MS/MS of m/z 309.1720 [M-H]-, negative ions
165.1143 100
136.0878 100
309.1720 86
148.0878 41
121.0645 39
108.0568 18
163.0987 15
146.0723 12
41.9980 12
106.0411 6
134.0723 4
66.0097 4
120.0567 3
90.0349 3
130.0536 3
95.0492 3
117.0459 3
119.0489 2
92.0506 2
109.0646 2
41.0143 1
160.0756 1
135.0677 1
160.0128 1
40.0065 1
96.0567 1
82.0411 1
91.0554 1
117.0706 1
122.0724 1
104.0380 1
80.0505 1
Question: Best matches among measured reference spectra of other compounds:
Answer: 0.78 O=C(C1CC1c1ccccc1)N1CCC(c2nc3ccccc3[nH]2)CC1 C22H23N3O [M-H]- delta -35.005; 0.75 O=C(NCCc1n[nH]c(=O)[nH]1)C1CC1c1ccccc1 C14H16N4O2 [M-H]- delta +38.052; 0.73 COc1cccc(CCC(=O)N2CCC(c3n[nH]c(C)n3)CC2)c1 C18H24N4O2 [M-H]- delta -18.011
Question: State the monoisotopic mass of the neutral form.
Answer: 310.1794
Question: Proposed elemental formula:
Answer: C18H22N4O
Question: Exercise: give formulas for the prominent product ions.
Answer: 165.1143 C8H13N4-; 148.0878 C8H10N3-; 136.0878 C7H10N3-; 121.0645 C6H7N3-; 108.0568 C5H6N3-
Question: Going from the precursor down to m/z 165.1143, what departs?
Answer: C10H8O
Question: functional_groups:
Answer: amide, benzene ring, piperidine
Question: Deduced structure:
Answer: Cc1nc(C2CCN(C(=O)C3(c4ccccc4)CC3)CC2)n[nH]1
Question: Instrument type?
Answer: Orbitrap ID-X, MSn scans merged into one pseudo-MS2
Question: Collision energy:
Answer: merged NCE 20/40/45/60
